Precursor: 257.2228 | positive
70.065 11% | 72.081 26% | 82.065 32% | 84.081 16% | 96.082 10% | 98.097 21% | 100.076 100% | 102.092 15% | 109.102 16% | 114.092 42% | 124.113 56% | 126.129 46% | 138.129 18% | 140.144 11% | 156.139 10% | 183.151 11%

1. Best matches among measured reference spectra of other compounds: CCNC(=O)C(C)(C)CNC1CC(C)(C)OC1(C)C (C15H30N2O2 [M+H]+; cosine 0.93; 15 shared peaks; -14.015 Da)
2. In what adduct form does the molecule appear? [M+H]+
3. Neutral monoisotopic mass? 256.2151
4. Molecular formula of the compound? C14H28N2O2
5. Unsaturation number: 2
6. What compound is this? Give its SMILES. CNC(=O)C(C)(C)CNC1CC(C)(C)OC1(C)C
7. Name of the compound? N,2,2-trimethyl-3-[(2,2,5,5-tetramethyloxolan-3-yl)amino]propanamide
8. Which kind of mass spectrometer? Bruker timsTOF Pro 2
9. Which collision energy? 40 eV
10. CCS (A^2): 163.7
